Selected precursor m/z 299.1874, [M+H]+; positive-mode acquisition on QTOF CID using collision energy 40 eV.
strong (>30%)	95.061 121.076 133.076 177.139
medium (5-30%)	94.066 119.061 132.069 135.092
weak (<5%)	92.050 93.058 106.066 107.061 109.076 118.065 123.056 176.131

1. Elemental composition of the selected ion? C17H23N4O+
2. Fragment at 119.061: C7H7N2+
3. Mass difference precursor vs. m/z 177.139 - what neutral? C6H6N2O
4. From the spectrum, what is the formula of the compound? C17H22N4O
5. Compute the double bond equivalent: 9
6. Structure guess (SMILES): CC(C)C1CN(C(=O)Cc2cnn(C)c2)c2ccccc2N1
